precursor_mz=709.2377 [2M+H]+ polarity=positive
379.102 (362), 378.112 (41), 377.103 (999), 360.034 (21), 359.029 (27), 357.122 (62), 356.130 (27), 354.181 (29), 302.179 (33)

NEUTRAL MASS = 354.1146
FORMULA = C17H20ClFN2O3
INSTRUMENT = Bruker timsTOF Pro 2
COLLISION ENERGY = 40 eV
CCS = 249.0
